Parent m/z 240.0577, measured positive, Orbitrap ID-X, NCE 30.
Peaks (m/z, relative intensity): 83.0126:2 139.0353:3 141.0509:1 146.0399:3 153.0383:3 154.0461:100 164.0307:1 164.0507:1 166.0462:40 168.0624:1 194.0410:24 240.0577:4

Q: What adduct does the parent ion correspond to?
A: [M+H]+
Q: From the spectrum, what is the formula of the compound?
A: C10H7F2N3O2
Q: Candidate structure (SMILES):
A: Cc1c(C(=O)O)nnn1-c1ccc(F)c(F)c1
